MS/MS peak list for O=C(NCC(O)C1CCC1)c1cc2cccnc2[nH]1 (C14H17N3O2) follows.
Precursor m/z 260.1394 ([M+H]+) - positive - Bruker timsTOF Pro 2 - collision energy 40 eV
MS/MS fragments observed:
145.0403 100
117.0456 46
90.0348 7
Ion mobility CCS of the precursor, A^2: 168.7
